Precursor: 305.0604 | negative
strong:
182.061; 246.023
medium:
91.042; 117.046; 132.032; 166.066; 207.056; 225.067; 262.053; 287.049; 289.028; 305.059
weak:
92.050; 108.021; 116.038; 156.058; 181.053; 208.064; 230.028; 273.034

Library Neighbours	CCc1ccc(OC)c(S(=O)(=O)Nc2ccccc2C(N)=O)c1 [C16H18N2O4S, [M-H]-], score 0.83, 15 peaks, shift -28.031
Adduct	[M-H]-
Formula	C14H14N2O4S
Smiles	c1cccc(C(N)=O)c1NS(=O)(=O)c1ccccc1OC
Instrument	Bruker timsTOF Pro 2
Collision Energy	40 eV
Ccs	163.4
